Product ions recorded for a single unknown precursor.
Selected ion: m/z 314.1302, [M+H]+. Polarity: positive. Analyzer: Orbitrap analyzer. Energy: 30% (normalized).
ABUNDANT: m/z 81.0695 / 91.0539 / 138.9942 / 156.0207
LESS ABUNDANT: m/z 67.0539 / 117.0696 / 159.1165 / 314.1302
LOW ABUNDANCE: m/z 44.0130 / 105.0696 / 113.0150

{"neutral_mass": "313.1233", "precursor_ion": "C19H21ClNO+", "fragments": "159.1165 C12H15+, 156.0207 C7H7ClNO+, 138.9942 C7H4ClO+, 117.0696 C9H9+, 91.0539 C7H7+, 81.0695 C6H9+, 67.0539 C5H7+", "formula": "C19H20ClNO", "rdbe": "10", "groups": "amide; benzene ring; aryl chloride", "smiles": "O=C(NCC1(c2ccccc2)CCCC1)c1ccc(Cl)cc1"}
